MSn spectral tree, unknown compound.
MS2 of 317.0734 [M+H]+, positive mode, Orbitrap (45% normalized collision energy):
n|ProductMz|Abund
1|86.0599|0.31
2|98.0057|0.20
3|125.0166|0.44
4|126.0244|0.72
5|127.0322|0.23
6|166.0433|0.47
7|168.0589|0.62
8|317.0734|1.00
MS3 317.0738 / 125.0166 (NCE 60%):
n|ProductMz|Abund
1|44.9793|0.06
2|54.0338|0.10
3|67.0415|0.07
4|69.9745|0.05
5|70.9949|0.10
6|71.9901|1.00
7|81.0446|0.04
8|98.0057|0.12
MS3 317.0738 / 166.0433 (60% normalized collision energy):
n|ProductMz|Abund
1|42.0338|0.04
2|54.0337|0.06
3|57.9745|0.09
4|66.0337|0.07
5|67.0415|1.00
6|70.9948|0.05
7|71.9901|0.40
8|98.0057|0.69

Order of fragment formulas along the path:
C11H17N4O3S2+, minus C4H9NO3S gives C7H8N3S+
Q: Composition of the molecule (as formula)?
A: C11H16N4O3S2
Q: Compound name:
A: 4-({6-ETHYL-2-METHYLIMIDAZO[2,1-B][1,3,4]THIADIAZOL-5-YL}SULFONYL)MORPHOLINE
Q: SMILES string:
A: CCc1nc2sc(C)nn2c1S(=O)(=O)N1CCOCC1
